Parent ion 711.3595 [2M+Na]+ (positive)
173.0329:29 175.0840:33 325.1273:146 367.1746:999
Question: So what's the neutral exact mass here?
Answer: 344.1848
Question: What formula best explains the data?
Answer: C18H24N4O3
Question: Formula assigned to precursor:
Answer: C36H48N8NaO6+
Question: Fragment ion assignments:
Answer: 367.1746 C18H24N4NaO3+, 325.1273 C15H18N4NaO3+, 175.0840 C8H12N2NaO+
Question: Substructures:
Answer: urea; pyridine; pyrrolidine
Question: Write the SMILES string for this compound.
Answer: Cc1cc(C2CCCN2C(=O)NCc2cccnc2OC(C)C)on1
Question: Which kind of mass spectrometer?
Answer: Bruker timsTOF Pro 2
Question: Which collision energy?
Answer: 20/40/60 eV combined
Question: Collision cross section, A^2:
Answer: 260.2
